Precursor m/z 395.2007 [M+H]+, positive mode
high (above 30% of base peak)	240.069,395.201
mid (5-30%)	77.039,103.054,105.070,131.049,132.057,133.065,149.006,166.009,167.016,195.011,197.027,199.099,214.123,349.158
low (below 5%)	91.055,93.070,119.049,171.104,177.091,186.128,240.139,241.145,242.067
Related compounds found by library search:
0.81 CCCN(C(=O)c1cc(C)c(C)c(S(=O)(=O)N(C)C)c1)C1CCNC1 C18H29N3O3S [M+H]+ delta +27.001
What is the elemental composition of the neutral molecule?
C20H30N2O4S
Assign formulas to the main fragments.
240.069 C11H14NO3S+, 214.123 C14H16NO+, 197.027 C9H9O3S+, 195.011 C9H7O3S+, 166.009 C8H6O2S+, 133.065 C9H9O+, 131.049 C9H7O+, 103.054 C8H7+
Are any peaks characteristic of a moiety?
77.039 = phenyl
Suggested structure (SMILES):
CCOC1CC2(CCN(C(=O)c3cc(C)c(C)c(S(=O)(=O)N(C)C)c3)C2)C1
Instrument:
Bruker timsTOF Pro 2
CE:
20/40/60 eV combined
Collision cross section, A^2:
204.6
